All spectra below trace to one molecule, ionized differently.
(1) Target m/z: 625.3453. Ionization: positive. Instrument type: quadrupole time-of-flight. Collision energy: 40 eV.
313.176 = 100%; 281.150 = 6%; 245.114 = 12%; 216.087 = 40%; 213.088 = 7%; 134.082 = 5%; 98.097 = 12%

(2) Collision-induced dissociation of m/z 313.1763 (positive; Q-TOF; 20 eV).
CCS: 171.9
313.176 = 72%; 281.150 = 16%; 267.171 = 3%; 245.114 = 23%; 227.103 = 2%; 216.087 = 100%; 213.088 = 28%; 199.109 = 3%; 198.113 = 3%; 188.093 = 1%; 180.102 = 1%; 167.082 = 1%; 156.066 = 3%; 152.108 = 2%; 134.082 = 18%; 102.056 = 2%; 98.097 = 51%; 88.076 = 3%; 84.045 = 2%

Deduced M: 312.1690 from 625.3453 as [2M+H]+, 312.1690 from 313.1763 as [M+H]+.
FORMULA	C15H24N2O5
FRAGMENTS	from the [2M+H]+ precursor, 313.176 C15H25N2O5+; 245.114 C10H17N2O5+; 216.087 C9H14NO5+; 213.088 C9H13N2O4+; 98.097 C6H12N+
SMILES	COCCN(CC(=O)O)C(=O)C1CC(=O)N(C2CCCC2)C1
